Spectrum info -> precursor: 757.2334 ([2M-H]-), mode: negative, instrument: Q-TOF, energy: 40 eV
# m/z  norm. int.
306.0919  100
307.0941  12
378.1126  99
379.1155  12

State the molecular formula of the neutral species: C17H21N3O5S. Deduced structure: O=C(O)CCN(C1CCOCC1)S(=O)(=O)c1cnn(-c2ccccc2)c1.
